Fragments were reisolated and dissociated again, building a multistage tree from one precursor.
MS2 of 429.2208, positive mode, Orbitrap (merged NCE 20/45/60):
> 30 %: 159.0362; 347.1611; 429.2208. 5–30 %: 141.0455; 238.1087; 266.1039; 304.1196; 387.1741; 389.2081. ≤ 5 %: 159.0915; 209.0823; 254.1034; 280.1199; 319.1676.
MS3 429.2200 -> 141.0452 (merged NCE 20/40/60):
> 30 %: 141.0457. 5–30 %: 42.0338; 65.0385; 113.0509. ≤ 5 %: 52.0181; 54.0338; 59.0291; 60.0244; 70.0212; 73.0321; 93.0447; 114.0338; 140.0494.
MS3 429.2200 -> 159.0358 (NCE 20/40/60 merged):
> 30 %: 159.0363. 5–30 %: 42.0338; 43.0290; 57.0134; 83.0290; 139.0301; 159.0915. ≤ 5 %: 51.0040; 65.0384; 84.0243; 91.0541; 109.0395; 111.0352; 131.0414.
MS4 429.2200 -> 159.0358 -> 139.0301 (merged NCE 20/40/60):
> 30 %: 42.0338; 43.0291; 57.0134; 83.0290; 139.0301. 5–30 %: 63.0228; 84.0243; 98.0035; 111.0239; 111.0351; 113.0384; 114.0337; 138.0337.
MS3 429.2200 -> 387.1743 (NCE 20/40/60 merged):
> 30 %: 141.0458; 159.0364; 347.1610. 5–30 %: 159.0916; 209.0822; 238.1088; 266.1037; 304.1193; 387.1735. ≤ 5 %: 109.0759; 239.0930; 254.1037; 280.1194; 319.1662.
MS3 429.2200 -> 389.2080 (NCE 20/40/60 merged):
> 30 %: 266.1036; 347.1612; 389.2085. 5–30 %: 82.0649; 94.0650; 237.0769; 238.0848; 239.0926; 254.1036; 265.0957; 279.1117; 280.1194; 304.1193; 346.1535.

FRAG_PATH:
C22H27F2N6O+ -(C13H22F2N4O)-> C9H5N2+
C22H27F2N6O+ -(C3H6)-> C19H21F2N6O+
C22H27F2N6O+ -(F2H2)-> C22H25N6O+
Q: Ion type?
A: [M+H]+
Q: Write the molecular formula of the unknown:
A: C22H26F2N6O
Q: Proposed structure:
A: C(F)(F)c1nn(C)cc1C(=O)N1CC2CN(c3nc4ccccc4n3C(C)C)CC2C1
